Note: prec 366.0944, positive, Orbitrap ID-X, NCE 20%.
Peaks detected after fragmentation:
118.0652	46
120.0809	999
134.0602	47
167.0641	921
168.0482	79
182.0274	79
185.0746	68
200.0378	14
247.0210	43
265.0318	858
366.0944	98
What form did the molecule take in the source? [M+H]+. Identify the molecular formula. C16H19N3O3S2. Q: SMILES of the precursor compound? O=C(NS(=O)(=O)N1CCc2ccccc21)c1sc(CCC)nc1C.
